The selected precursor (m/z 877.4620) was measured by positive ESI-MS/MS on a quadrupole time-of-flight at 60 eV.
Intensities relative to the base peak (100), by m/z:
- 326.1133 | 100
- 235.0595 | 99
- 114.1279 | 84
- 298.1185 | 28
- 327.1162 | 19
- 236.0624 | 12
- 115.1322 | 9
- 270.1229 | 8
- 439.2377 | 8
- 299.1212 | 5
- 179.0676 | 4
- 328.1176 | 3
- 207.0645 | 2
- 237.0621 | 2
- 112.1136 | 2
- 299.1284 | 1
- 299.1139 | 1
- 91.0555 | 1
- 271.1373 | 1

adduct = [2M+H]+
formula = C24H30N4O4
precursor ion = C48H61N8O8+
fragments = 326.1133 C17H16N3O4+; 298.1185 C16H16N3O3+; 270.1229 C15H16N3O2+; 114.1279 C7H16N+
smiles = C(C(=O)N1C(C)CCCC1C)n1nc2c(cc1=O)CN(C(=O)OCc1ccccc1)CC2
